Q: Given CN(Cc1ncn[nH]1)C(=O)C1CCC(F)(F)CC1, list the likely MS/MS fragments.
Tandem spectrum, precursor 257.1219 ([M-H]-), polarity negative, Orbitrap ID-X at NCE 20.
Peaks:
m/z;Height;Ion
111.067;201;C4H7N4-
156.082;108;
176.088;55;
257.121;1000;C11H15F2N4O-
